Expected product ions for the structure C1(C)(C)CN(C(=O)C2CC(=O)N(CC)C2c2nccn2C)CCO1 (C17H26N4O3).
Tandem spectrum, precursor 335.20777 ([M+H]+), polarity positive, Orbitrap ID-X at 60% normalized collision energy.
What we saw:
* (42.03370, 117) [C2H4N+]
* (55.05400, 92) [C4H7+]
* (70.02838, 999) [C3H4NO+]
* (73.06442, 510) [C4H9O+]
* (83.06001, 391) [C4H7N2+]
* (88.03895, 68) [C3H6NO2+]
* (95.06010, 51) [C5H7N2+]
* (97.07558, 119) [C5H9N2+]
* (110.05962, 56) [C6H8NO+]
* (119.05988, 297) [C7H7N2+]
* (121.07559, 204) [C7H9N2+]
* (123.05483, 95) [C6H7N2O+]
* (138.05456, 143) [C7H8NO2+]
* (138.10220, 361) [C7H12N3+]
* (142.08588, 145) [C7H12NO2+]
* (147.05515, 83) [C8H7N2O+]
* (147.07840, 34) [C8H9N3+]
* (149.07065, 49) [C8H9N2O+]
* (175.05003, 72) [C9H7N2O2+]
* (192.11252, 67) [C10H14N3O+]
